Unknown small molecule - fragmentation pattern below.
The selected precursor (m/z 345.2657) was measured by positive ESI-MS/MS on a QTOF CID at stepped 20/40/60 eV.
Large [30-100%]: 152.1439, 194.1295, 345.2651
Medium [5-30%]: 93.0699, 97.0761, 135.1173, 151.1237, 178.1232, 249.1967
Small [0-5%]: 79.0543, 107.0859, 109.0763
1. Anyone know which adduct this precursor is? [M+H]+
2. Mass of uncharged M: 344.2576
3. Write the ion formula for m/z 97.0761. C5H9N2+
4. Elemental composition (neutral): C20H32N4O
5. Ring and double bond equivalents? 7
6. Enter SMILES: Cc1cc(C)n(CC(C)CNC(=O)N2CC3CC4CC(C3)CC2C4)n1
